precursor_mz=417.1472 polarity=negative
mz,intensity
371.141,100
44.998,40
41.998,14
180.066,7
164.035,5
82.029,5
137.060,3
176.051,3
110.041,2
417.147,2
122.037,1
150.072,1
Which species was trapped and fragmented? [M+HCOO]-
Neutral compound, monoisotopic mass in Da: 372.1485
Predicted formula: C20H21FN2O4
Proposed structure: COc1cc(OC)cc(C(=O)NCC2CC(=O)N(c3ccc(F)cc3)C2)c1
Instrument: Orbitrap ID-X
Energy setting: merged NCE 15/20/60
